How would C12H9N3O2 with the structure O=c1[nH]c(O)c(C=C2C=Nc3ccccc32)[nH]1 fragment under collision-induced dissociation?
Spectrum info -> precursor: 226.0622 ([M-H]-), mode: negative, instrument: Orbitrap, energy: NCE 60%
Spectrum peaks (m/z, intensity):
41.9980 999 CNO-
116.0499 23
128.0498 70 C9H6N-
140.0498 90
146.0603 50
154.0528 280 C10H6N2-
155.0607 247 C10H7N2-
183.0554 173 C11H7N2O-
